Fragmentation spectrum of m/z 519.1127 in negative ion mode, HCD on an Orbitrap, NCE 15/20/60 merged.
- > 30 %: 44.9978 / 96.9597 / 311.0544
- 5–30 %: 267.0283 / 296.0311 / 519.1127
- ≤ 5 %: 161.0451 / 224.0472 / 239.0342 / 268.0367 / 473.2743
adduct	[M+HCOO]-
formula	C23H22O11
fragments	311.0544 C17H11O6-; 296.0311 C16H8O6-; 267.0283 C15H7O5-; 161.0451 C6H9O5-; 44.9978 CHO2-
class	Isoflavonoids / Isoflavonoid O-glycosides
np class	Shikimates and Phenylpropanoids; Isoflavonoids; Isoflavones
smiles	COc1c2c(cc3occ(-c4ccc(OC5OC(CO)C(O)C(O)C5O)cc4)c(=O)c13)OCO2
name	5-Methoxy-4'-(beta-D-glucopyranosyloxy)-6,7-(methylenedioxy)isoflavone
